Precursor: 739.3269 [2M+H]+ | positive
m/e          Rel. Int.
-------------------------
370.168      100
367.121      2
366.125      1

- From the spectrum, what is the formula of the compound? C19H20FN5O2
- MS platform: Bruker timsTOF Pro 2
- Collision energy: 40 eV
- Collision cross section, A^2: 266.2
